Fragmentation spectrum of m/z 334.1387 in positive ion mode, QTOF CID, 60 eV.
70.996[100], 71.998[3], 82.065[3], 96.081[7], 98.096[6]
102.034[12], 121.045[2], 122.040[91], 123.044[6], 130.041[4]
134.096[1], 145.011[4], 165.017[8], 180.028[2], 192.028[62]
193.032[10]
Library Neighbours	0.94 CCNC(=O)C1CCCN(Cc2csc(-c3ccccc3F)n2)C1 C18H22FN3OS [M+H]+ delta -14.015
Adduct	[M+H]+
Neutral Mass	333.1311
Formula	C17H20FN3OS
Fragments	192.028 C10H7FNS+; 98.096 C6H12N+; 96.081 C6H10N+; 82.065 C5H8N+
Smiles	N1(Cc2csc(-c3ccccc3F)n2)CCCCC1(C)C(N)=O
Name	1-{[2-(2-fluorophenyl)-1,3-thiazol-4-yl]methyl}-2-methylpiperidine-2-carboxamide
